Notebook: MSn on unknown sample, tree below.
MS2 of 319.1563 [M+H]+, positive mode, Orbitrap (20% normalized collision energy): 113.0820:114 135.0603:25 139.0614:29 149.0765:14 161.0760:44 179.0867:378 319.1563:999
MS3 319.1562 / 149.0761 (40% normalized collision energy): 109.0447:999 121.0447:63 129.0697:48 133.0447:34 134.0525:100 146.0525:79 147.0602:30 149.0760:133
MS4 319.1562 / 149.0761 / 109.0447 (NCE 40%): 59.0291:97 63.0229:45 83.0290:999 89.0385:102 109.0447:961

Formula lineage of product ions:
C16H20FN4O2+, minus C6H10N4O2 gives C10H10F+, minus C3H4 gives C7H6F+
Molecular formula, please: C16H19FN4O2
Structure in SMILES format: CCn1cnnc1NC(=O)C1(c2cccc(F)c2)CCOCC1
